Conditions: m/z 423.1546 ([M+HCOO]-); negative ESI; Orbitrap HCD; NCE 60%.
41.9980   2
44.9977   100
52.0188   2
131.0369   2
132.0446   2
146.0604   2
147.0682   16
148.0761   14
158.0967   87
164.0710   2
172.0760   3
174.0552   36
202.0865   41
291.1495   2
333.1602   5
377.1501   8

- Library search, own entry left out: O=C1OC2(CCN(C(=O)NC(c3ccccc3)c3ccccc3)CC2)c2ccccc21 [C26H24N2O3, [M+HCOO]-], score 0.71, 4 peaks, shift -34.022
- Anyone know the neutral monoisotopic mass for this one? 378.1580
- Formulas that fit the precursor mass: C11H24F2N4O8 (+0.5 ppm), C12H20F2N8O4 (-3.1 ppm), C22H22N2O4 (-4.1 ppm); 50 CHNOPSFCl formulas within 5 ppm
- Which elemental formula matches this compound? C22H22N2O4
- Fragment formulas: 377.1501 C22H21N2O4-; 333.1602 C21H21N2O2-; 202.0865 C12H12NO2-; 174.0552 C10H8NO2-; 158.0967 C11H12N-; 148.0761 C9H10NO-; 147.0682 C9H9NO-; 44.9977 CHO2-
- Neutral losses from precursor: CH2O2 (formic acid from the adduct) to 377.1501
- Substructure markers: 41.9980 = cyanate
- Candidate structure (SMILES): CC(=O)Nc1ccc(CC(=O)N2CCCC3(C2)OC(=O)c2ccccc23)cc1
